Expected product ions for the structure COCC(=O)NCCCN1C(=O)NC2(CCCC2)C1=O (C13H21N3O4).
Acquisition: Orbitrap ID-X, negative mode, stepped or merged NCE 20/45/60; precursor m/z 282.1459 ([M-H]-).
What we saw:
[41.9980 299] [CNO-]
[88.0398 23] [C3H6NO2-]
[153.0662 246] [C7H9N2O2-]
[282.1457 1000] [C13H20N3O4-]
